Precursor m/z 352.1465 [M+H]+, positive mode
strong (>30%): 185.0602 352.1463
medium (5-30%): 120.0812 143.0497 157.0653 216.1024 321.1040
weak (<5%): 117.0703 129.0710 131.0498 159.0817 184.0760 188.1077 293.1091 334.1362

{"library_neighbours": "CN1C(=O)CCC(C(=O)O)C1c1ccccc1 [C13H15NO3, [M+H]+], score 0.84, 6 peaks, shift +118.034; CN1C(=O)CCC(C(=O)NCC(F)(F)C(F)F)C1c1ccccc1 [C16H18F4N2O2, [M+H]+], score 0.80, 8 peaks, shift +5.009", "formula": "C20H18FN3O2", "groups": "lactam, benzene ring, aryl fluoride", "smiles": "CN1C(=O)CCC(c2nc(-c3ccc(F)cc3)no2)C1c1ccccc1", "name": "5-[3-(4-fluorophenyl)-1,2,4-oxadiazol-5-yl]-1-methyl-6-phenylpiperidin-2-one", "instrument": "Bruker timsTOF Pro 2", "collision_energy": "20 eV", "ccs": "187.7"}
